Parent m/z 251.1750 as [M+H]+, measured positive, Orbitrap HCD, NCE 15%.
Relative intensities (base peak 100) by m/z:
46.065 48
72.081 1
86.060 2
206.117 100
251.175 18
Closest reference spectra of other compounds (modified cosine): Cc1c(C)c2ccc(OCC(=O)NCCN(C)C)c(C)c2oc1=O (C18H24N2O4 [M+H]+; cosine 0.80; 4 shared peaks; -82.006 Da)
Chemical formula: C14H22N2O2
Detected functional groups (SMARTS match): tertiary amine, carbamate, benzene ring
What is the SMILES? CCN(C)C(=O)Oc1cccc(C(C)N(C)C)c1
What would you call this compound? rivastigmine
